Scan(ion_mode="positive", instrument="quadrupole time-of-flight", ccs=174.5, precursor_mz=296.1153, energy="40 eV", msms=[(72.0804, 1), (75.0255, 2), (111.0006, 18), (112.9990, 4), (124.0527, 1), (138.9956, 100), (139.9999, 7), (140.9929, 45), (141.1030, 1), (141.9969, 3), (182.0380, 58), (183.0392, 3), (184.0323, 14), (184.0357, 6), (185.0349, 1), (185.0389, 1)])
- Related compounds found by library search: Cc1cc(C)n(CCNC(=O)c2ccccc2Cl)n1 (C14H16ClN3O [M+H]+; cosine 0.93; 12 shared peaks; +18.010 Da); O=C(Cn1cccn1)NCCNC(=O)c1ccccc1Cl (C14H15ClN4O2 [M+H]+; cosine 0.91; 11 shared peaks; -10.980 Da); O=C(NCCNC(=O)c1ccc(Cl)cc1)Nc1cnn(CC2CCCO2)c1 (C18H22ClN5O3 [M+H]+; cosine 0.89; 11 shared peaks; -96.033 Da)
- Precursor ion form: [M+H]+
- Possible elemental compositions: C14H18ClN3O2 (-2.5 ppm), C7H15ClFN9O (+2.7 ppm), C11H21NO6S (-3.2 ppm), C10H14ClN9 (+6.6 ppm), C10H11F2N9 (-8.6 ppm); 30 CHNOPSFCl formulas within 10 ppm
- Suggest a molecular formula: C14H18ClN3O2
- MS2 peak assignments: 182.0380 C9H9ClNO+, 138.9956 C7H4ClO+, 111.0006 C6H4Cl+
- Which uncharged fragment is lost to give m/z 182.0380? C5H10N2O
- Putative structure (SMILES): O=C(NCCNC(=O)c1ccc(Cl)cc1)NCC1CC1
